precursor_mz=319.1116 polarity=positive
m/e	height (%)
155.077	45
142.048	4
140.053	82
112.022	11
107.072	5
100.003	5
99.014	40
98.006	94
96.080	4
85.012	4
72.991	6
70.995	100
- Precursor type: [M+H]+
- Formula: C16H18N2O3S
- Which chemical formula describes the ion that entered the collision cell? C16H19N2O3S+
- Assign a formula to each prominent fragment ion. 155.077 C8H13NS+, 140.053 C7H10NS+, 99.014 C4H5NS+, 98.006 C4H4NS+
- Degree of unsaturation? 9
- Enter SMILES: CC(C)(C)c1nc(COc2cccc3c2NC(=O)CO3)cs1
- MS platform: Bruker timsTOF Pro 2
- Collision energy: 60 eV
- Collision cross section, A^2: 169.9
